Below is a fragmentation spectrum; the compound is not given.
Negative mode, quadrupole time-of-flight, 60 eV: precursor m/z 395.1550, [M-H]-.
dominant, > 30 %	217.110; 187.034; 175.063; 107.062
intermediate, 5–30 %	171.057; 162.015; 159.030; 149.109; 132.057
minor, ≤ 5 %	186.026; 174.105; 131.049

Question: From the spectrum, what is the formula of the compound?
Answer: C21H24N4O2S
Question: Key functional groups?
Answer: amide, methoxy, benzene ring, pyrazole, thiazole
Question: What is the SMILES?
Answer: COc1ccc(C)cc1-c1csc(NC(=O)c2cnn(C(C)C)c2C2CC2)n1
